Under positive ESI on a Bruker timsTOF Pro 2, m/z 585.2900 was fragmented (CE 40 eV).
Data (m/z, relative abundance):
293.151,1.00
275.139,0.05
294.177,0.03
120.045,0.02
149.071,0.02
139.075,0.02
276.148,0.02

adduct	[2M+H]+
formula	C15H20N2O4
fragments	293.151 C15H21N2O4+, 275.139 C15H19N2O3+
smiles	c1cc(C(=O)NCC(C(=O)O)C2CCOCC2)cnc1C
